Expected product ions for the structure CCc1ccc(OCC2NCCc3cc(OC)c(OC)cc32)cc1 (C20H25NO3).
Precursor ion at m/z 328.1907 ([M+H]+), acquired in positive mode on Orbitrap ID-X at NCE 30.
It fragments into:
147.0804   191; 158.0726   24; 165.0911   169; 174.0677   54; 175.0993   330; 177.0912   77; 189.0912   267; 190.0990   477; 191.0942   80; 206.1178   999; 296.1413   36; 311.1650   20; 328.1911   108
